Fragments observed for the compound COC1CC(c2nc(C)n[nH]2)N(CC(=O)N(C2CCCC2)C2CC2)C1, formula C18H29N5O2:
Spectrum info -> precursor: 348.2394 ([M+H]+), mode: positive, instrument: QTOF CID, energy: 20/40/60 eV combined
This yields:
strong (>30%): 195.1254 [C9H15N4O+] 348.2402 [C18H30N5O2+]
medium (5-30%): 86.0604 [C4H8NO+] 110.0717 [C5H8N3+] 134.0721 [C7H8N3+] 163.0986 [C8H11N4+]
weak (<5%): 112.0762 [C6H10NO+] 136.0875 [C7H10N3+]
CCS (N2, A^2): 188.0
